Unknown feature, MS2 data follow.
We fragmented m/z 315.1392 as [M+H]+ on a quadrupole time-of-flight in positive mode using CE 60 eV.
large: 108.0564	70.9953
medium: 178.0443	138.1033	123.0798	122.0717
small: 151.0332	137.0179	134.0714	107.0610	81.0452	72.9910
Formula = C15H18N6S
Smiles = CC(C)c1cc(NCc2csc(-c3ccn(C)n3)n2)ncn1
Name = N-{[2-(1-methyl-1H-pyrazol-3-yl)-1,3-thiazol-4-yl]methyl}-6-(propan-2-yl)pyrimidin-4-amine
